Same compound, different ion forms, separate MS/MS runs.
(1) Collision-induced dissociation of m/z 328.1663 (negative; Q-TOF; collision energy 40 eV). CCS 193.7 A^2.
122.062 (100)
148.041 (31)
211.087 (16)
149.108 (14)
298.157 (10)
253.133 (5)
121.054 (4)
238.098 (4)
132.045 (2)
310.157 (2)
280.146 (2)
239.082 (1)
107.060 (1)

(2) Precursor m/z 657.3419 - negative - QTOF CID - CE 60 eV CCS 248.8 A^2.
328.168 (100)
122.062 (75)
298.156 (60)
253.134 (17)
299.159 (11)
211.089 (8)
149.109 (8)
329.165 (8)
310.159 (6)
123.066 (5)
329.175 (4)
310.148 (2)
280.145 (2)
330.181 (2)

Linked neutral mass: 329.1736 from 328.1663 as [M-H]-; 329.1746 from 657.3419 as [2M-H]-
Composition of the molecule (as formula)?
C18H23N3O3
Fragment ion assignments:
from the [M-H]- precursor, 298.157 C17H20N3O2-, 253.133 C16H17N2O-, 149.108 C9H13N2-, 148.041 C8H6NO2-, 122.062 C7H8NO-
Exam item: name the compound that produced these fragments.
(2S,3S)-N-(2-hydroxy-5-methylphenyl)-2-[1-(propan-2-yl)-1H-pyrazol-4-yl]oxolane-3-carboxamide
Which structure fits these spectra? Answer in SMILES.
Cc1ccc(O)c(NC(=O)C2CCOC2c2cnn(C(C)C)c2)c1
